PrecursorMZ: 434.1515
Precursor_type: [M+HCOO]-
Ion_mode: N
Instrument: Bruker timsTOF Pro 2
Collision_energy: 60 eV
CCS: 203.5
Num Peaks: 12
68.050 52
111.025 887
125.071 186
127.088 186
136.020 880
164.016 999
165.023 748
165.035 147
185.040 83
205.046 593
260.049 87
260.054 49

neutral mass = 389.1551
formula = C20H21F2N3O3
fragments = 164.016 C8H3FNO2-, 136.020 C7H3FNO-, 111.025 C6H4FO-
smiles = c1(Oc2ccccc2F)ccc(CNC(=O)N2CCN(CC)C(=O)C2)cc1F
